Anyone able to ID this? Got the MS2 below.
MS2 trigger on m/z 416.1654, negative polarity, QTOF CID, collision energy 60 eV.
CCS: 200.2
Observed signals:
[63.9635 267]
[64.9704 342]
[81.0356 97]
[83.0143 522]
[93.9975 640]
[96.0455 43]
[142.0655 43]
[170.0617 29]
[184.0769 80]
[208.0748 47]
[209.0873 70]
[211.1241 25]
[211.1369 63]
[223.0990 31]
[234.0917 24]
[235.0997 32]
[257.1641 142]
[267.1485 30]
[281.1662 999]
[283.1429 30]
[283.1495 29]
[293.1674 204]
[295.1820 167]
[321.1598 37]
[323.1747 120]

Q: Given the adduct [M-H]-, what is the neutral mass? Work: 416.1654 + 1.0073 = 417.1727 Da.
Formula: C21H27N3O4S, +1.1 ppm, RDBE 10 (one of 124 candidates at 10 ppm).
Taking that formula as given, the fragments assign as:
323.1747 C20H23N2O2-, loss of CH3NO2S
295.1820 C19H23N2O-, loss of C2H3NO3S
293.1674 C19H21N2O-, loss of C2H5NO3S
281.1662 C18H21N2O-, loss of C3H5NO3S
93.9975 CH4NO2S-, loss of C20H22N2O2
64.9704 HO2S-, loss of C21H25N3O2
63.9635 O2S-, loss of C21H26N3O2
Suggested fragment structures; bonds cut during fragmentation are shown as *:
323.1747 *c1cc(C(=O)N2Cc3ccccc3C3(CCN(C)CC3)C2)c(C)o1
93.9975 *S(=O)(=O)NC
Output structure CNS(=O)(=O)c1cc(C(=O)N2Cc3ccccc3C3(CCN(C)CC3)C2)c(C)o1, formula C21H27N3O4S.
